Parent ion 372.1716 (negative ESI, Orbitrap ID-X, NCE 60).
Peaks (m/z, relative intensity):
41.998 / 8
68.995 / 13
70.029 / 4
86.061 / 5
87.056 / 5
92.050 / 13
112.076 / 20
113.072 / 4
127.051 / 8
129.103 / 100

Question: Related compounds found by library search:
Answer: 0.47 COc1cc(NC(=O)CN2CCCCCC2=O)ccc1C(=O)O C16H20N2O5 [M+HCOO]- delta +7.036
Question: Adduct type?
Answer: [M-H]-
Question: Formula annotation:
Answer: C20H24FN3O3
Question: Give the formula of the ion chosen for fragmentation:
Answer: C20H23FN3O3-
Question: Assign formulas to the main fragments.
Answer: 129.103 C6H13N2O-, 127.051 C5H7N2O2-, 112.076 C6H10NO-, 92.050 C6H6N-, 87.056 C3H7N2O-, 86.061 C4H8NO-, 70.029 C3H4NO-, 41.998 CNO-
Question: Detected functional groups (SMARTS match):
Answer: amide, urea, benzene ring, aryl fluoride
Question: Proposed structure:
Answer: c1(Oc2ccccc2F)cccc(CNC(=O)NC(C)C(=O)NCCC)c1
